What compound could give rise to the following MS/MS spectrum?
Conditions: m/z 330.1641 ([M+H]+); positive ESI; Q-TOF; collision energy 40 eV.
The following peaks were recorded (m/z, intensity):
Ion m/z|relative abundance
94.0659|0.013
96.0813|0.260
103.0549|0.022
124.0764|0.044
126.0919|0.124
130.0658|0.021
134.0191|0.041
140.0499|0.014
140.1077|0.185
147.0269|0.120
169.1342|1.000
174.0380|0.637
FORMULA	C18H23N3OS
SMILES	CN(C)C(=O)C1CCN(Cc2ncc(-c3ccccc3)s2)CC1
